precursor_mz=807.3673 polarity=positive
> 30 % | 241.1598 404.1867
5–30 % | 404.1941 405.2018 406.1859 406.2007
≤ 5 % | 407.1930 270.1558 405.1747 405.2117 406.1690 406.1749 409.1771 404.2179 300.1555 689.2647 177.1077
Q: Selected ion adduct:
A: [2M+H]+
Q: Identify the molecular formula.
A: C22H29NO4S
Q: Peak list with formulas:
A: 241.1598 C17H21O+
Q: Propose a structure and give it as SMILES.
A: COc1ccc(C23CC4CC(CC(C(=O)NC5CCS(=O)(=O)C5)(C4)C2)C3)cc1
Q: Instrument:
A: Bruker timsTOF Pro 2
Q: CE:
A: 40 eV
Q: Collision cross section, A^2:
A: 282.1
